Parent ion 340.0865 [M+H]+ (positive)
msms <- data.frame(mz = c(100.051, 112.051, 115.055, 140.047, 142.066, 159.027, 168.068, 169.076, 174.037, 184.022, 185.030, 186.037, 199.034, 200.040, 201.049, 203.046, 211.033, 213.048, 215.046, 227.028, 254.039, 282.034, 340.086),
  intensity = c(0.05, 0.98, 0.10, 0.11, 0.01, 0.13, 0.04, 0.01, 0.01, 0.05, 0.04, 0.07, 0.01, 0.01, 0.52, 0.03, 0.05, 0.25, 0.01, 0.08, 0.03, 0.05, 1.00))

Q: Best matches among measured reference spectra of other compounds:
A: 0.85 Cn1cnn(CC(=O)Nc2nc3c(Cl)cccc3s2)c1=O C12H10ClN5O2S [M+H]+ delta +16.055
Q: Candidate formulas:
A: C16H13N5O2S (+0.7 ppm), C17H14N3O3P (+5.7 ppm), C12H13N5O7 (-6.7 ppm), C10H21ClF3N3S2 (-7.5 ppm), C12H19ClFN3O3S (-8.1 ppm); 89 CHNOPSFCl formulas within 10 ppm
Q: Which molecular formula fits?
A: C16H13N5O2S
Q: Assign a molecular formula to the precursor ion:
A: C16H14N5O2S+
Q: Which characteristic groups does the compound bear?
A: amide; benzene ring; thiazole
Q: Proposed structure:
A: Cn1cnn(CC(=O)Nc2nc3c(ccc4ccccc43)s2)c1=O
Q: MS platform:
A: Bruker timsTOF Pro 2
Q: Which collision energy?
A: 20/40/60 eV combined
Q: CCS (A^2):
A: 175.0
